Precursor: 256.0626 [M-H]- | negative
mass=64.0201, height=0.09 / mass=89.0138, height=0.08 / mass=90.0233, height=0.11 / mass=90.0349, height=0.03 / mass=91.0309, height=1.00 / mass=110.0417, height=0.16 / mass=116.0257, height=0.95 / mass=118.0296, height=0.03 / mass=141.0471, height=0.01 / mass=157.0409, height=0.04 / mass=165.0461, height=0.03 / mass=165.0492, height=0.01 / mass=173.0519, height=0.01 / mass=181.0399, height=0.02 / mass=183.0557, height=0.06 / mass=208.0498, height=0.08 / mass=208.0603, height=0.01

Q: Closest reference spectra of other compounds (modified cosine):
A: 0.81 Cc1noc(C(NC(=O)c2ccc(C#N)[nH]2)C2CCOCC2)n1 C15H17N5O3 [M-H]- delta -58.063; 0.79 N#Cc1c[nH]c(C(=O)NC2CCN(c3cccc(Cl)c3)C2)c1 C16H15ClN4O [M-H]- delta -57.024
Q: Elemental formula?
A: C12H8FN5O
Q: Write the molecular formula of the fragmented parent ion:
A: C12H7FN5O-
Q: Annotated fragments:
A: 110.0417 C6H5FN-, 90.0349 C6H4N-
Q: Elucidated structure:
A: O=C(Nc1ccccc1F)c1ccc2nnnn2c1
Q: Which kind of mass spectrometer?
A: Bruker timsTOF Pro 2
Q: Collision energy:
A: 40 eV
Q: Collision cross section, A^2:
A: 152.0
